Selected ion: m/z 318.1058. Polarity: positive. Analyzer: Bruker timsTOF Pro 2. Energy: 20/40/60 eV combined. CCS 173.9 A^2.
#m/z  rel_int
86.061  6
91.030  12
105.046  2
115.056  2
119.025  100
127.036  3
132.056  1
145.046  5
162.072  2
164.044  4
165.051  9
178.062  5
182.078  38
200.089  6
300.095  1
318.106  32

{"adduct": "[M+H]+", "formula": "C16H13F2N3O2", "smiles": "N#Cc1cc(C(=O)N2CC(O)CC2c2cc(F)ccc2F)c[nH]1", "name": "4-[2-(2,5-difluorophenyl)-4-hydroxypyrrolidine-1-carbonyl]-1H-pyrrole-2-carbonitrile"}
